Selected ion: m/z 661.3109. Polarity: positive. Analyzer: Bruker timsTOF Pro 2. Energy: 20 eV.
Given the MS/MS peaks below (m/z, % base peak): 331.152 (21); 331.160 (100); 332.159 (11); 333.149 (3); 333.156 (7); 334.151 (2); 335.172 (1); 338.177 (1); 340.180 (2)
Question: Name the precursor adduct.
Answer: [2M+H]+
Question: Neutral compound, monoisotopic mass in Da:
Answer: 330.1514
Question: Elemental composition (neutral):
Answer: C17H22N4OS
